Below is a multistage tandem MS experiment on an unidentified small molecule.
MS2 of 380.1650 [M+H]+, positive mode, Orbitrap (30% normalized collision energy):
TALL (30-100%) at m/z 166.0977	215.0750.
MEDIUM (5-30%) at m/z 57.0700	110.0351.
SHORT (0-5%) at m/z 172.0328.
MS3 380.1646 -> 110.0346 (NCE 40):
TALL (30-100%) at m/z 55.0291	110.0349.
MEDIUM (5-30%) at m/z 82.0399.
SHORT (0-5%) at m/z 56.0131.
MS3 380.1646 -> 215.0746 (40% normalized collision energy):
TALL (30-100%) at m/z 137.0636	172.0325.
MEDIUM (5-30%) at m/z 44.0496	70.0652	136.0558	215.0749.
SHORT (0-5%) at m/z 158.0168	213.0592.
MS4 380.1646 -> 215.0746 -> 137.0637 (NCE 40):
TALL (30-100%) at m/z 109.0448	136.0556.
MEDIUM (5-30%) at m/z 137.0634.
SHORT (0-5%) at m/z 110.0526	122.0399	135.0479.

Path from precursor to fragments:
C18H24ClFN5O+ -(C14H20ClFN2)-> C4H4N3O+
C18H24ClFN5O+ -(C8H11N3O)-> C10H13ClFN2+ -(C2H5ClN)-> C8H8FN+
- Formula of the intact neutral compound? C18H23ClFN5O
- Proposed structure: CC(C)Cn1cc(NC(=O)N2CCN(c3ccc(F)cc3Cl)CC2)cn1
